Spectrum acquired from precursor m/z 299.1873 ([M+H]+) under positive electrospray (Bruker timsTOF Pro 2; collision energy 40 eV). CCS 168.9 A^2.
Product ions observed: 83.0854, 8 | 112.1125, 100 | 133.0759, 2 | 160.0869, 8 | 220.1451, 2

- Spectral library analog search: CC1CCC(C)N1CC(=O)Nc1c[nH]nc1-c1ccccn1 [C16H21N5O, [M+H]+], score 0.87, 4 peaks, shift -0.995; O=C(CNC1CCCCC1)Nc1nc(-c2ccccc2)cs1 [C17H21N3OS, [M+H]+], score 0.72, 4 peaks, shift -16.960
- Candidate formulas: C17H22N4O (+2.2 ppm), C16H27ClN2O (-3.9 ppm), C10H19FN10 (+7.4 ppm); 17 CHNOPSFCl formulas within 10 ppm
- Give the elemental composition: C17H22N4O
- Structure, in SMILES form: CC1CCC(C)N1CC(=O)Nc1c[nH]nc1-c1ccccc1
- Annotated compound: 2-(2,5-dimethylpyrrolidin-1-yl)-N-(3-phenyl-1H-pyrazol-4-yl)acetamide
